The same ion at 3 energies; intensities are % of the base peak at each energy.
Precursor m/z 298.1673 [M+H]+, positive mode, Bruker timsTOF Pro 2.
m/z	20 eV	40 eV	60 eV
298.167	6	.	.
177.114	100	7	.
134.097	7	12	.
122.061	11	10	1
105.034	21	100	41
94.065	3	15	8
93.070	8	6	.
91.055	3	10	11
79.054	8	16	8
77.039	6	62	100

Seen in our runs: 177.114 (C9H13N4+) tops the low-energy scan, 77.039 (C6H5+) tops the high-energy scan.
Peak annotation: 177.114 C9H13N4+, 134.097 C9H12N+, 122.061 C7H8NO+, 105.034 C7H5O+, 94.065 C6H8N+, 79.054 C6H7+, 77.039 C6H5+
Write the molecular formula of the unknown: C16H19N5O
Enter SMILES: C=CCn1nnc(C2(NC(=O)c3ccccc3)CCCC2)n1
Substance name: N-{1-[2-(prop-2-en-1-yl)-2H-1,2,3,4-tetrazol-5-yl]cyclopentyl}benzamide
